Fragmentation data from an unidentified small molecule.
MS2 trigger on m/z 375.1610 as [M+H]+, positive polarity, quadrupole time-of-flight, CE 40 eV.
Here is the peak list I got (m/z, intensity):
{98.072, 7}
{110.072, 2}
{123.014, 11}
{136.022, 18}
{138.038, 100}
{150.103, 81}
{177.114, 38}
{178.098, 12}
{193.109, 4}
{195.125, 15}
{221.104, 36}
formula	C17H22N6O2S
smiles	Cn1ccc(N2CCCC(NC(=O)NC(c3nccs3)C3CC3)C2=O)n1
name	3-[cyclopropyl(1,3-thiazol-2-yl)methyl]-1-[1-(1-methyl-1H-pyrazol-3-yl)-2-oxopiperidin-3-yl]urea
